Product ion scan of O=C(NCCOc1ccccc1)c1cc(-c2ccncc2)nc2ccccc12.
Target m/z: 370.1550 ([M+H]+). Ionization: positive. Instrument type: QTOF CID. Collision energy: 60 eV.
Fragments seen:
weak [<5%]	179.073 / 194.085 / 218.084 / 232.091 / 248.083 [C15H10N3O+]
medium [5-30%]	205.077 [C14H9N2+] / 248.118 [C16H14N3+] / 276.113 [C17H14N3O+]
strong [>30%]	206.084 [C14H10N2+] / 219.092 / 220.100 / 233.108
Collision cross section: 194.3
